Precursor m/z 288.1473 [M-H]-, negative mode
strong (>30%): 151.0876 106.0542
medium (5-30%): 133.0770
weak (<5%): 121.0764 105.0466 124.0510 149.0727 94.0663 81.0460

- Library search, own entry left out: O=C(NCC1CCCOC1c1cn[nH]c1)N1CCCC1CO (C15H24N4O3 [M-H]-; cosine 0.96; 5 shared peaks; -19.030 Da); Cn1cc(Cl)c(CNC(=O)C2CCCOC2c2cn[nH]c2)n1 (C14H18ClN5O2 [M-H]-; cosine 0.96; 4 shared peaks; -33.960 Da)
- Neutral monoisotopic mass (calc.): 289.1539
- Formula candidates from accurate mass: C11H20FN5O3 (-1.5 ppm), C14H19N5O2 (+2.4 ppm), C13H24ClN3O2 (-3.9 ppm); 12 CHNOPSFCl formulas within 10 ppm
- What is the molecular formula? C14H19N5O2
- Write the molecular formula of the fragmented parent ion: C14H18N5O2-
- Can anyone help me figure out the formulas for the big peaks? 151.0876 C8H11N2O-; 133.0770 C8H9N2-; 106.0542 C6H6N2-
- Tentative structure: Cn1nccc1C(=O)NCC1CCCOC1c1cn[nH]c1
- MS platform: Bruker timsTOF Pro 2
- Collision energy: 40 eV
- Collision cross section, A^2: 170.6
